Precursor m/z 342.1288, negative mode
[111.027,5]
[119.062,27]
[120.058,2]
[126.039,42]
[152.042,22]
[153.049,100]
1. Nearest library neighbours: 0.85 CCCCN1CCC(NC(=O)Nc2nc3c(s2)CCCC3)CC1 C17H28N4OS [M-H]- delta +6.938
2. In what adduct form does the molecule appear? [M-H]-
3. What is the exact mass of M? 343.1354
4. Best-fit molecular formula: C18H21N3O2S
5. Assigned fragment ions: 153.049 C7H9N2S-, 152.042 C7H8N2S-, 126.039 C6H8NS-
6. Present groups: amide; benzene ring; thiazole
7. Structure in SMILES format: CC(=O)NC(CC(=O)Nc1nc2c(s1)CCCC2)c1ccccc1
8. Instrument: Bruker timsTOF Pro 2
9. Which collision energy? 60 eV
10. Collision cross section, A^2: 188.6
